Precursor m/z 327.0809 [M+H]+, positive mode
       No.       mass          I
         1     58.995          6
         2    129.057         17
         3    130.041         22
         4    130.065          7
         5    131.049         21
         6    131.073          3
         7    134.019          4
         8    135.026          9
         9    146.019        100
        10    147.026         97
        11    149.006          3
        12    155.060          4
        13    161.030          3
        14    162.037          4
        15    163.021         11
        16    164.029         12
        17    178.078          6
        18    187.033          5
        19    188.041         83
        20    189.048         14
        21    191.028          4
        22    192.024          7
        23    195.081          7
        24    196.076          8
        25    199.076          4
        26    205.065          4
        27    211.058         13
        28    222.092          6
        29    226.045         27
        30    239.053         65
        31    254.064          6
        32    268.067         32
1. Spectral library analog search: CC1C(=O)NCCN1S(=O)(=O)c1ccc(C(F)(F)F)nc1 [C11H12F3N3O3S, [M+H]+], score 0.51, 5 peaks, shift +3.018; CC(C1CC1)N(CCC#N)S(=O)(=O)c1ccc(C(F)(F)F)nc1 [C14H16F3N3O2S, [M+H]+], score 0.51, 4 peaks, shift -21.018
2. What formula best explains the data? C17H14N2O3S
3. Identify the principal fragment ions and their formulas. 268.067 C15H12N2OS+; 254.064 C15H12NOS+; 191.028 C9H7N2OS+; 189.048 C10H9N2S+; 188.041 C10H8N2S+; 187.033 C10H7N2S+
4. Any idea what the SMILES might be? Nc1nc(-c2ccc(Oc3ccccc3)cc2)c(CC(=O)O)s1
5. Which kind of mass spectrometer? Orbitrap ID-X
6. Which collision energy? NCE 60
